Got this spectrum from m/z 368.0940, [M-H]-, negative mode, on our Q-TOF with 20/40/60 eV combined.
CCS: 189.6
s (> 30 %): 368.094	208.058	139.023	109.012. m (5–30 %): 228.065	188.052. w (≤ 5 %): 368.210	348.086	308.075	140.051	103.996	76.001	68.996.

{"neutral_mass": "369.1010", "precursor_ion": "C18H17F3NO2S-", "fragments": "228.065 C11H9F3NO-, 208.058 C11H8F2NO-, 188.052 C11H7FNO-, 139.023 C7H7OS-, 109.012 C6H5S-", "formula": "C18H18F3NO2S", "rdbe": "9", "groups": "amide; benzene ring; thiophene; trifluoromethyl", "smiles": "O=C(NC(CCc1ccccc1)C(F)(F)F)c1cc2c(s1)CCOC2"}
